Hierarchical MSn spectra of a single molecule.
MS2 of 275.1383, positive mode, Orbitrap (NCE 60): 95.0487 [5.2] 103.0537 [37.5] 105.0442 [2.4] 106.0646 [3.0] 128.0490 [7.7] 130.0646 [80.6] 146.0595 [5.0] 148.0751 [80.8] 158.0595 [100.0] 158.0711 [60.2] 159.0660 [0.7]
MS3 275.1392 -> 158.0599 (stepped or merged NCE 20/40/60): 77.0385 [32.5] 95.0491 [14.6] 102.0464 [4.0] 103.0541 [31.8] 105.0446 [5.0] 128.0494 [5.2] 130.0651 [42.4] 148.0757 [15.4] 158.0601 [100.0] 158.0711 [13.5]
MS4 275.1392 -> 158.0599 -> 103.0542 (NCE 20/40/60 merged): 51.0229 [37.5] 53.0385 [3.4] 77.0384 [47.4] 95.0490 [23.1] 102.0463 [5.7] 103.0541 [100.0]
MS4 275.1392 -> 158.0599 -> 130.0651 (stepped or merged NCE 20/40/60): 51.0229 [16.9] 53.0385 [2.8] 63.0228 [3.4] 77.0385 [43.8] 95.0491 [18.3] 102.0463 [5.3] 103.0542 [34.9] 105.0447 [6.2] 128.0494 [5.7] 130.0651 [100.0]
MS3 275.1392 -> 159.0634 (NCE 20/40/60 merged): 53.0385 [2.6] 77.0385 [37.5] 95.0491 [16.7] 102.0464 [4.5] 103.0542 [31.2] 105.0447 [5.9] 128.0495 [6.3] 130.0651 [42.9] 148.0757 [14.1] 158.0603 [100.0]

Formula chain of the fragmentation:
C15H19N2O3+ -(C5H11NO2)-> C10H8NO+ -(C2HNO)-> C8H7+
C15H19N2O3+ -(C5H11NO2)-> C10H8NO+ -(CO)-> C9H8N+
Adduct: [M+H]+
Formula: C15H18N2O3
Class: Carboxylic acids and derivatives
Smiles: N(C(=O)c1ccc2c(ccn2C)c1)C(C(=O)O)C(C)C
